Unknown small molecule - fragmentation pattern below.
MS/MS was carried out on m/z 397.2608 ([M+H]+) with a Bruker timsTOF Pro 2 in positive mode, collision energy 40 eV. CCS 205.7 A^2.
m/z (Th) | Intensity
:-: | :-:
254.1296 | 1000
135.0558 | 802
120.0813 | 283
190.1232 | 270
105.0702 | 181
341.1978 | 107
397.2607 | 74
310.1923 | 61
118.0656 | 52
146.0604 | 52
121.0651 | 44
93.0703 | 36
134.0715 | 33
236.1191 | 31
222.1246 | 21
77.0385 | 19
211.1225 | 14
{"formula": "C23H32N4O2", "smiles": "CC(C)(C)n1nc(C(=O)NCc2ccccc2CN2CCC(O)C2)cc1C1CC1"}
